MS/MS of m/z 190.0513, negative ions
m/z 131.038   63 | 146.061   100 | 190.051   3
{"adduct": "[M-H]-", "neutral_mass": "191.0582", "formula": "C10H9NO3", "fragments": "146.061 C9H8NO-, 131.038 C8H5NO-", "groups": "carboxylic acid, methoxy, benzene ring, indole", "smiles": "COc1c(C(=O)O)[nH]c2ccccc12", "instrument": "Orbitrap ID-X", "collision_energy": "20% (normalized)"}
